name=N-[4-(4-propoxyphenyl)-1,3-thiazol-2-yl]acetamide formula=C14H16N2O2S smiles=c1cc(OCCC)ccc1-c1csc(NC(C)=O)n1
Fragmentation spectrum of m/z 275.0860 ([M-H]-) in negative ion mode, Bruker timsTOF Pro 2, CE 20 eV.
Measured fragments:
147.998 (5), 189.012 (3, C9H5N2OS-), 232.031 (99, C11H8N2O2S-), 233.040 (4, C11H9N2O2S-), 233.076 (23, C12H13N2OS-), 275.086 (100, C14H15N2O2S-)
